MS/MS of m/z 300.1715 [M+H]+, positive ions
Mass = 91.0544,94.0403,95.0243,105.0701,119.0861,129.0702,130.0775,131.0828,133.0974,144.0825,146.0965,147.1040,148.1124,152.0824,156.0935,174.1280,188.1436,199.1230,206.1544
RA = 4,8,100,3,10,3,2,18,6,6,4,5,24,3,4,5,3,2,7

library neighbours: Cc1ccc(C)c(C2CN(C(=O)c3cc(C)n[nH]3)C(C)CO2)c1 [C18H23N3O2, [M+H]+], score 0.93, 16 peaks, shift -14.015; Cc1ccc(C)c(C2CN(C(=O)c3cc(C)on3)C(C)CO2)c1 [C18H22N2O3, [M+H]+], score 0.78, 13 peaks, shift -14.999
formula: C17H21N3O2
precursor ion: C17H22N3O2+
fragments: 206.1544 C13H20NO+, 148.1124 C10H14N+, 119.0861 C9H11+, 95.0243 C4H3N2O+, 94.0403 C4H4N3+
diagnostic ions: 91.0544 = benzyl/tropylium
groups: amide; benzene ring; morpholine; pyrazole
smiles: Cc1ccc(C)c(C2CN(C(=O)c3cc[nH]n3)C(C)CO2)c1
instrument: Bruker timsTOF Pro 2
collision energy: 40 eV
ccs: 173.0
